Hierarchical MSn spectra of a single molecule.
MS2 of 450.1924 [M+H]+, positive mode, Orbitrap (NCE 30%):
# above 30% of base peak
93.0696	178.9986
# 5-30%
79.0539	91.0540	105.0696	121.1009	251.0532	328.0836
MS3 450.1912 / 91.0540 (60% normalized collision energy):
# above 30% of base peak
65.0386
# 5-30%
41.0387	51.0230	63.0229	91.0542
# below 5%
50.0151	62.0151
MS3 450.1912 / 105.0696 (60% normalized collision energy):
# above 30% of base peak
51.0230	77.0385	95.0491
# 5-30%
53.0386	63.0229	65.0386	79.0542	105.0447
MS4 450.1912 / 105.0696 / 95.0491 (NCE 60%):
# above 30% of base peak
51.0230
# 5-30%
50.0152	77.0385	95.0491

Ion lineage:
C27H32NOS2+, minus C20H25NOS2 gives C7H7+
C27H32NOS2+, minus C19H23NOS2 gives C8H9+
Molecular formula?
C27H31NOS2
Class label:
Bi- and oligothiophenes
SMILES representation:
CCN(CC=CC#CC(C)(C)C)Cc1cccc(OCc2cc(-c3ccsc3)cs2)c1
